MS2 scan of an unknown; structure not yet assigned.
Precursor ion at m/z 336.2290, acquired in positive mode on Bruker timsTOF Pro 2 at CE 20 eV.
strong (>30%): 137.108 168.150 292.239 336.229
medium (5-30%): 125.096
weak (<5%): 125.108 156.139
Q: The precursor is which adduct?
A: [M+H]+
Q: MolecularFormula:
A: C18H29N3O3
Q: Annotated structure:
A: CCn1nc(C)c(CN(C)C(=O)C2(C(=O)O)C(C)(C)C2(C)C)c1C
